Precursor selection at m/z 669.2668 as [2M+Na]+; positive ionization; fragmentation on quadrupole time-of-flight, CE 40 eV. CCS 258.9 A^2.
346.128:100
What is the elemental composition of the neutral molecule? C17H17N5O2
